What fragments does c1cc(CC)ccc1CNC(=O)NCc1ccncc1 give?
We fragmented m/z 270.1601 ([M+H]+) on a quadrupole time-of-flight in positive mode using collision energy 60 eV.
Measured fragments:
strong (>30%): 80.050 91.055 93.058 107.061 135.056
medium (5-30%): 77.039 79.042 92.050 103.055 104.063 117.071 119.086
Collision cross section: 172.6
